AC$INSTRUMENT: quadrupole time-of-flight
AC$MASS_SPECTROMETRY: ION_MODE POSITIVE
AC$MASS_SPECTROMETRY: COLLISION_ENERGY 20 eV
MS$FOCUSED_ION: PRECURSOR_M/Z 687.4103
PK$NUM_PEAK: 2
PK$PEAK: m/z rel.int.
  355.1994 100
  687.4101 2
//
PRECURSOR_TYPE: [2M+Na]+
Formula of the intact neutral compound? C19H28N2O3
Can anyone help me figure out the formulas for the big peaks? 355.1994 C19H28N2NaO3+
